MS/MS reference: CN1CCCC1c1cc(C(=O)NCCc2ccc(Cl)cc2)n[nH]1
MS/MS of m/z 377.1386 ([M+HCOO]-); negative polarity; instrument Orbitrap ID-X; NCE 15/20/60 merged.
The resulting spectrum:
41.9981 23
44.9978 6
150.1030 5
193.1093 20
331.1329 100
